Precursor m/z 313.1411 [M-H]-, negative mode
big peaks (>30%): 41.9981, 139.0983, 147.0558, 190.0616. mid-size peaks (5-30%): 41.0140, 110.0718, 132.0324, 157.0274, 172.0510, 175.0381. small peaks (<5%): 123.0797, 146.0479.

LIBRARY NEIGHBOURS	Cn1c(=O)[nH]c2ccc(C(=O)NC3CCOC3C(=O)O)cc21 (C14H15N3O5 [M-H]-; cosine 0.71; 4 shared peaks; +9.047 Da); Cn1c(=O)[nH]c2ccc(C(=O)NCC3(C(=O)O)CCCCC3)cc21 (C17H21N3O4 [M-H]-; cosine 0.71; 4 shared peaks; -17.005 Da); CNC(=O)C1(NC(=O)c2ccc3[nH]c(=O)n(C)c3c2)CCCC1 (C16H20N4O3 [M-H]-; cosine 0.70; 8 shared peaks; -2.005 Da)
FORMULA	C15H18N6O2
FRAGMENTS	190.0616 C9H8N3O2-, 147.0558 C8H7N2O-, 41.9981 CNO-
DIAGNOSTIC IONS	41.9981 = cyanate
GROUPS	amide, benzene ring, imidazole
SMILES	c12cc(C(=O)NCc3nc(C(C)C)n[nH]3)ccc1[nH]c(=O)n2C
INSTRUMENT	Orbitrap ID-X
COLLISION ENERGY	NCE 60
